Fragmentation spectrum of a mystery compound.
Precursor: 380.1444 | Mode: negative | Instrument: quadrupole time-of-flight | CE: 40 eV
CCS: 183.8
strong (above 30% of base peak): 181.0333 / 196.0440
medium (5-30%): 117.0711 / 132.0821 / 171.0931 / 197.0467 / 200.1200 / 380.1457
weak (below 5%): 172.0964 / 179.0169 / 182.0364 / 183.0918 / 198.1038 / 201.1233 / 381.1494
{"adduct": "[M-H]-", "neutral_mass": "381.1511", "formula": "C21H23N3O2S", "groups": "sulfonamide, benzene ring, piperidine, imidazole", "smiles": "O=S(=O)(c1ccc2c(c1)CCC2)N1CCC(c2nc3ccccc3[nH]2)CC1"}
